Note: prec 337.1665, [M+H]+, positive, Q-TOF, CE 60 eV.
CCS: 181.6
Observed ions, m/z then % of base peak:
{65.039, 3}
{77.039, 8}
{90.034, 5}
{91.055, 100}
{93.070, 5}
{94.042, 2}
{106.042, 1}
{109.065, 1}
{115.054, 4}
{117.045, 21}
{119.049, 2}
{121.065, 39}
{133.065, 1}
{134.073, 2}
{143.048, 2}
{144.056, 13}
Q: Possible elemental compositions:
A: C19H20N4O2 (+1.8 ppm), C13H25ClN4O4 (+8.3 ppm), C10H23F3N4O5 (-8.4 ppm); 44 CHNOPSFCl formulas within 10 ppm
Q: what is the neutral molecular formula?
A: C19H20N4O2
Q: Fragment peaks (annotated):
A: 144.056 C8H6N3+; 121.065 C8H9O+; 117.045 C7H5N2+; 115.054 C9H7+; 93.070 C7H9+; 91.055 C7H7+; 90.034 C6H4N+; 77.039 C6H5+
Q: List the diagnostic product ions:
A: 91.055 = benzyl/tropylium; 77.039 = phenyl
Q: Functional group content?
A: amide, methoxy, benzene ring, pyridine, pyrazole
Q: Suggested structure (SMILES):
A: CC(CNC(=O)c1cccc(-n2cccn2)n1)c1ccccc1OC
